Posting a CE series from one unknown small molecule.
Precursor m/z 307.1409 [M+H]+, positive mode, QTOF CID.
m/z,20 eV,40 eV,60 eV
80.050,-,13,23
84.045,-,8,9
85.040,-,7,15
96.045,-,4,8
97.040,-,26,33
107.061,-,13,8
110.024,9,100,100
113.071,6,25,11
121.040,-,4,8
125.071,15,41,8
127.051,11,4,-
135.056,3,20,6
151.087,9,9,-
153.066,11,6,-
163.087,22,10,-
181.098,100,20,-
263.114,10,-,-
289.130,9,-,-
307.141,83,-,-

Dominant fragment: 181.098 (C9H13N2O2+) at low energy, 110.024 (C5H4NO2+) at high energy.
Fragments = 263.114 C12H15N4O3+; 181.098 C9H13N2O2+; 163.087 C9H11N2O+; 153.066 C7H9N2O2+; 135.056 C7H7N2O+; 127.051 C5H7N2O2+; 125.071 C6H9N2O+; 113.071 C5H9N2O+
Formula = C14H18N4O4
Smiles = CCn1cc(OC2COCC2NC(=O)c2cc(C)on2)cn1
